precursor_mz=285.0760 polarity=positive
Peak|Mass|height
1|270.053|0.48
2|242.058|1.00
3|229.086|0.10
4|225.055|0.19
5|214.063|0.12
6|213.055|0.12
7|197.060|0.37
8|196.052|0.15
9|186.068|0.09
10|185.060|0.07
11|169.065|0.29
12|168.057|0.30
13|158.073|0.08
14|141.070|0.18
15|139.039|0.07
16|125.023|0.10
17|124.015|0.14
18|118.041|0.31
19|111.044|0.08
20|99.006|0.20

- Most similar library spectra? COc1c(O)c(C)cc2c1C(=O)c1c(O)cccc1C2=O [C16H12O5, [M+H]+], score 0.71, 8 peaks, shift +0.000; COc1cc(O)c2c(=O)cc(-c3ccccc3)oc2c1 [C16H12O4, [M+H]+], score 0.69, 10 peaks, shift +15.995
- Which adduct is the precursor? [M+H]+
- Give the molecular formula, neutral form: C16H12O5
- Major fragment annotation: 270.053 C15H10O5+; 242.058 C14H10O4+; 118.041 C8H6O+
- Losses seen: CH3 (a methyl radical) to 270.053
- What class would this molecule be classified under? Isoflavonoids / Isoflav-2-enes
- Classify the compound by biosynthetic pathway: Shikimates and Phenylpropanoids > Isoflavonoids > Isoflavones
- Enter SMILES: COc1cc2c(=O)c(-c3ccc(O)cc3)coc2cc1O
- Name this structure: Glycitein
- In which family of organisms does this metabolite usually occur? Fabaceae
- Which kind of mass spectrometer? Orbitrap ID-X
- Collision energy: NCE 60
